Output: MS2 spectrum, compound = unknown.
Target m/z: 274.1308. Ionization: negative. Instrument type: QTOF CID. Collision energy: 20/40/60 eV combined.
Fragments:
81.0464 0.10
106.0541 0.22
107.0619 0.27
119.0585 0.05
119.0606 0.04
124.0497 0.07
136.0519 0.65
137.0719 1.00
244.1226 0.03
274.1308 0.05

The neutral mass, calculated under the [M-H]- assumption, is 274.1308 + 1.0073 = 275.1381 Da.
13 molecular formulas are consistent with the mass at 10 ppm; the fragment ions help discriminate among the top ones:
C13H17N5O2 -0.5 ppm, 97%
C8H18ClN9 +2.6 ppm, 97%
C10H18FN5O3 -4.7 ppm, 97%
C11H22N3O3P -6.5 ppm, 97%
C11H16F3N5 +8.3 ppm, 97%
Fragment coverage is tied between C13H17N5O2 and C8H18ClN9; the assignment is C13H17N5O2 (-0.5 ppm, RDBE 8).
Fragment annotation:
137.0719 C7H9N2O-, loss of C6H7N3O
136.0519 C6H6N3O-, loss of C7H10N2O
119.0606 C7H7N2-, loss of C6H9N3O2
107.0619 C6H7N2-, loss of C7H9N3O2
106.0541 C6H6N2-, loss of C7H10N3O2
81.0464 C4H5N2-, loss of C9H11N3O2
Substructures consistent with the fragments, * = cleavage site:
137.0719 *C1CCOC1c1cn[nH]c1
136.0519 *CNC(=O)c1cn[nH]c1C
81.0464 *c1cn[nH]c1C
ID: Cc1[nH]ncc1C(=O)NCC1CCOC1c1cn[nH]c1  FORMULA: C13H17N5O2
